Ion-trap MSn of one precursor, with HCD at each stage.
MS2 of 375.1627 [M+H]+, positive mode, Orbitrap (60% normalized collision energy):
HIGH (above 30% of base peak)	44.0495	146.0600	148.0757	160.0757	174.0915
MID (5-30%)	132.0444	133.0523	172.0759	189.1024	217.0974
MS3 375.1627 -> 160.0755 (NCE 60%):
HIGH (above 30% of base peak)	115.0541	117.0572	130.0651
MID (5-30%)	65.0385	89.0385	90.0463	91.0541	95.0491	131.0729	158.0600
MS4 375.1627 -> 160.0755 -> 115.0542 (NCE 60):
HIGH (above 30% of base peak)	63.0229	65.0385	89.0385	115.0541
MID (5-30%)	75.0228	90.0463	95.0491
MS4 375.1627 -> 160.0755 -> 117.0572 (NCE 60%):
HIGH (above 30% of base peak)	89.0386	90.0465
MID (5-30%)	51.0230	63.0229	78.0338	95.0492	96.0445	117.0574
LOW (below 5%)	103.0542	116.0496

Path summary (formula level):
C19H21F2N4O2+ -(C9H11F2N3O)-> C10H10NO+ -(CH3NO)-> C9H7+
C19H21F2N4O2+ -(C9H11F2N3O)-> C10H10NO+ -(C2H3O)-> C8H7N+
1. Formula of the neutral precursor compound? C19H20F2N4O2
2. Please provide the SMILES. CC(NC(=O)N1CC2CC(C1)c1cccc(=O)n1C2)c1c(F)cncc1F
